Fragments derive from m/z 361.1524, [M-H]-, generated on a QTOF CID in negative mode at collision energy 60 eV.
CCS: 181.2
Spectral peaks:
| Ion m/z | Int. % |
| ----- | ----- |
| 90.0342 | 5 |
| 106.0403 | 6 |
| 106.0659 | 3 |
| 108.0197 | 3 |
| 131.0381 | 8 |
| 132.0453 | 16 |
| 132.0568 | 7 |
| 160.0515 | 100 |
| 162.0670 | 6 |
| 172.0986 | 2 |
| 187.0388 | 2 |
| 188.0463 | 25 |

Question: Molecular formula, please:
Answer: C17H22N4O5
Question: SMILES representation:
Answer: Cc1[nH]c2ccnn2c(=O)c1CC(=O)N(CCC(=O)O)CC1CCCO1
